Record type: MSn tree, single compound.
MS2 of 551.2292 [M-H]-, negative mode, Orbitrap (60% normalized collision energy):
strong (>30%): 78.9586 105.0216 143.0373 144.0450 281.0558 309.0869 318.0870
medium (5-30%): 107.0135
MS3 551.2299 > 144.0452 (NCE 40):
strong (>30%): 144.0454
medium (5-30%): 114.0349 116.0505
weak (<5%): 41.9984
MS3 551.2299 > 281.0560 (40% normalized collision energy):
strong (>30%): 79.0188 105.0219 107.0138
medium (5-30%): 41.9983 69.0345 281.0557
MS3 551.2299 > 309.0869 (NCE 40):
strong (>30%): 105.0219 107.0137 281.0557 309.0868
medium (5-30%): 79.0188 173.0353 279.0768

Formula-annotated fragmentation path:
C32H31N4O5- -(C23H25N3O4)-> C9H6NO-
C32H31N4O5- -(C17H22N2O)-> C15H9N2O4-
C32H31N4O5- -(C15H18N2O)-> C17H13N2O4-
Question: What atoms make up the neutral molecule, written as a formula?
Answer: C32H32N4O5
Question: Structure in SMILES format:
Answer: Cc1ccc(NC(=O)c2ccc3c(c2)OCCO3)cc1NC(=O)c1ccc2nc(OCCN3CCCC3)ccc2c1
